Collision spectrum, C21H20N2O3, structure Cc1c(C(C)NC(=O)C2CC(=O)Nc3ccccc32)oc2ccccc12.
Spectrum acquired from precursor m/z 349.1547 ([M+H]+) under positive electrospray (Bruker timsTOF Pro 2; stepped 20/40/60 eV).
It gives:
mz, I
91.055, 7
115.055, 2
128.050, 2
131.050, 8
131.086, 6
144.057, 7
146.060, 6
159.081, 100
217.098, 4
